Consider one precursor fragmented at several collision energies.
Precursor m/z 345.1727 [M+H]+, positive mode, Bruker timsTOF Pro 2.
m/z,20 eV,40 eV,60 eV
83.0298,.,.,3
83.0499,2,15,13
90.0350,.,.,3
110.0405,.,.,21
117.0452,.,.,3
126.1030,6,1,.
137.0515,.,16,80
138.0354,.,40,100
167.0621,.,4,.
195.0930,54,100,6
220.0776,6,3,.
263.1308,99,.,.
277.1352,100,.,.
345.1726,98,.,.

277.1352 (C15H18FN2O2+) rules the low-energy spectrum, and 138.0354 (C7H5FNO+) rules the high-energy one.
- What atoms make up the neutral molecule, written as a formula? C18H21FN4O2
- SMILES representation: CC1CC1C(=O)Nc1ccc(F)cc1C(=O)NCCCn1ccnc1
- Name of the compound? 5-fluoro-N-[3-(1H-imidazol-1-yl)propyl]-2-(2-methylcyclopropaneamido)benzamide
